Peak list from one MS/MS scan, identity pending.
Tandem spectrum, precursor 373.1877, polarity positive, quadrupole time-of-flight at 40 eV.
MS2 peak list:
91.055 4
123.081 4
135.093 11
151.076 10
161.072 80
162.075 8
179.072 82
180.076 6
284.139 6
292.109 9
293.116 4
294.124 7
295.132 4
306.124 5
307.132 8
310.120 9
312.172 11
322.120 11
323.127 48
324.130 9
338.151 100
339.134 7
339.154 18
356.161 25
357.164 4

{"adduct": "[M+H]+", "neutral_mass": "372.1798", "formula": "C19H24N4O4", "groups": "amide; methoxy; benzene ring; pyrazole", "name": "5-{[(3,5-dimethoxy-4-methylphenyl)formamido]methyl}-4H,5H,6H,7H-pyrazolo[1,5-a]pyridine-3-carboxamide", "smiles": "COc1cc(C(=O)NCC2CCn3ncc(C(N)=O)c3C2)cc(OC)c1C"}
